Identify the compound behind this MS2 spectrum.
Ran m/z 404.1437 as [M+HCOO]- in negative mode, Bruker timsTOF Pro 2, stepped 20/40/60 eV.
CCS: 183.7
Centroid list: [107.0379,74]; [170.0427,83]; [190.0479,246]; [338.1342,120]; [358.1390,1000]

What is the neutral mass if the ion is [M+HCOO]-? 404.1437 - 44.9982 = 359.1455 Da.
formula_candidates=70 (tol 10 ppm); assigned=C16H20F3N3O3; error=-0.5 ppm; rdbe=7
Fragment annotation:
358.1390 C16H19F3N3O3-, loss of formic acid from the adduct (CH2O2)
170.0427 C8H6F2NO-, loss of C9H15FN2O4
107.0379 C6H5NO-, loss of C11H16F3N2O4
Substructures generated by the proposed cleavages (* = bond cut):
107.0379 *Nc1cccc(O*)c1
Compound: C1CCN(C(=O)CNC(=O)CNc2cccc(OCC(F)(F)F)c2)C1; Formula: C16H20F3N3O3
